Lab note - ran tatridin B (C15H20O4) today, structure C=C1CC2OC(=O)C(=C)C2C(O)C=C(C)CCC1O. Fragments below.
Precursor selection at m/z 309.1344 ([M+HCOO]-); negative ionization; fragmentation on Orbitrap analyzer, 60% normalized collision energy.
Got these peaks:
#mass|Intensity|assignment
71.050|3|
71.013|2|C3H3O2-
59.013|8|C2H3O2-
44.998|100|CHO2-
